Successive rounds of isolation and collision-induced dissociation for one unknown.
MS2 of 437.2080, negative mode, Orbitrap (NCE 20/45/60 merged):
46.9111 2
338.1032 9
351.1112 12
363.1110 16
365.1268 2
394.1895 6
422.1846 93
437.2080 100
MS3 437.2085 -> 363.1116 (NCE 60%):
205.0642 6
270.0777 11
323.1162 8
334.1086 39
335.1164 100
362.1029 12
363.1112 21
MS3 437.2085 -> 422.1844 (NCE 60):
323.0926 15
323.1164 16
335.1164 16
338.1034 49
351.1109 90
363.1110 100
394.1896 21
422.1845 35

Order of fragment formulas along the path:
C26H25N6O- -(C4H12N)-> C22H13N5O-
C26H25N6O- -(CH3)-> C25H22N6O-
Adduct: [M-H]-
Formula: C26H26N6O
Smiles: COc1ccc(-c2nc3ccc(-c4nc5ccc(N6CCN(C)CC6)cc5[nH]4)cc3[nH]2)cc1
